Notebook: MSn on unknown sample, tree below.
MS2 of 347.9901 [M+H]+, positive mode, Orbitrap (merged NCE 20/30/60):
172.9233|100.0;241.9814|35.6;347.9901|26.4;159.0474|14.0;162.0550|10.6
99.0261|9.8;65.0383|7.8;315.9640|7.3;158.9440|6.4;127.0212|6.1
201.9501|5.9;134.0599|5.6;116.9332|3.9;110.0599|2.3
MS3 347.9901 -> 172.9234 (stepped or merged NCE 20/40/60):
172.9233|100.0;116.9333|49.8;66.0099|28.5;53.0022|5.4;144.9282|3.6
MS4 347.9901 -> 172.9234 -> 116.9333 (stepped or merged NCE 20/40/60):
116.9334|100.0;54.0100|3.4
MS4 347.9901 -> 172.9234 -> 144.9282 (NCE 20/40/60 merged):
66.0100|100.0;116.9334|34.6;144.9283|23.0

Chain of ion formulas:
C12H15BrNO4S+ -(C7H13NO2S)-> C5H2BrO2+ -(C2O2)-> C3H2Br+
C12H15BrNO4S+ -(C7H13NO2S)-> C5H2BrO2+ -(CO)-> C4H2BrO+
formula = C12H14BrNO4S
smiles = C(=O)(c1ccc(Br)o1)N1CCC(SCC(=O)OC)C1
